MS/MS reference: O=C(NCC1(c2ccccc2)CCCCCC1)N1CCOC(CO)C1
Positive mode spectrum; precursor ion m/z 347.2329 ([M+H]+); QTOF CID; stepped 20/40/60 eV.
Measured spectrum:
74.061 ... 3 = C3H8NO+; 88.076 ... 2 = C4H10NO+; 91.055 ... 19 = C7H7+; 100.076 ... 10 = C5H10NO+; 105.071 ... 4 = C8H9+; 118.087 ... 100 = C5H12NO2+; 144.066 ... 5 = C6H10NO3+; 161.093 ... 4 = C6H13N2O3+; 347.233 ... 71 = C20H31N2O3+
